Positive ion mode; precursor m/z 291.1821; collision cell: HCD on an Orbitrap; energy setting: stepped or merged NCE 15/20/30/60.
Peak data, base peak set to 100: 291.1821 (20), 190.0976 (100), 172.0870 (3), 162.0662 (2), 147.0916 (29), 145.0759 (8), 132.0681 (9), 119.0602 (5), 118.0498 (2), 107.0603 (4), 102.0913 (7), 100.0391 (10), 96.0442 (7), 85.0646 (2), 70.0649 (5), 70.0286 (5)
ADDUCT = [M+H]+
CANDIDATE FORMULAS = C15H22N4O2 (+1.9 ppm), C12H23FN4O3 (-2.1 ppm), C15H30OS2 (+3.5 ppm), C13H27N2O3P (-3.8 ppm); 7 CHNOPSFCl formulas within 5 ppm
FORMULA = C15H22N4O2
FRAGMENTS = 190.0976 C10H12N3O+, 147.0916 C9H11N2+, 145.0759 C9H9N2+, 132.0681 C8H8N2+, 100.0391 C4H6NO2+
RDBE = 7
SMILES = COC1CCN(C(=O)NC2CCN(c3ccccn3)C2)C1
